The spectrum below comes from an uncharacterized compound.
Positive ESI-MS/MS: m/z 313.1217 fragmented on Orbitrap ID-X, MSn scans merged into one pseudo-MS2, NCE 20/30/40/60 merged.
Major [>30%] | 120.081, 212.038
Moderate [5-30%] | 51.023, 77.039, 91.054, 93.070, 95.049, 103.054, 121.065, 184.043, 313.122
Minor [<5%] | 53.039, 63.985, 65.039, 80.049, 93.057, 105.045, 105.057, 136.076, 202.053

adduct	[M+H]+
formula	C14H20N2O4S
smiles	Cc1cc(S(N)(=O)=O)cc(C(=O)NCC2CCCO2)c1C
